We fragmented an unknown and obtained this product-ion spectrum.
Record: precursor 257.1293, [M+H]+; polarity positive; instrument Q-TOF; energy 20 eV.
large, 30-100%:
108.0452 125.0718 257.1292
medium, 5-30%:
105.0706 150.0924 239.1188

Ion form [M+H]+; neutral M computed as 257.1293 - 1.0073 = 256.1220.
Tolerance 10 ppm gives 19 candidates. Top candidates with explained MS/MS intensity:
C12H17FN2O3 -1.2 ppm, 91%
C15H16N2O2 +3.3 ppm, 91%
C8H13FN8O +9.3 ppm, 91%
C12H20N2O2S -9.9 ppm, 91%
Fragment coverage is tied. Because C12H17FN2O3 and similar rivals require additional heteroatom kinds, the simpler C15H16N2O2 is chosen (+3.3 ppm; RDBE 9).
My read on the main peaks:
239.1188 C15H15N2O+, loss of water (H2O)
150.0924 C9H12NO+, loss of C6H5NO
125.0718 C6H9N2O+, loss of C9H8O
108.0452 C6H6NO+, loss of C9H11NO
105.0706 C8H9+, loss of C7H8N2O2
Pretty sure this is N-[(3-hydroxypyridin-2-yl)methyl]-2-(3-methylphenyl)acetamide, C15H16N2O2, SMILES Cc1cccc(CC(=O)NCc2ncccc2O)c1.
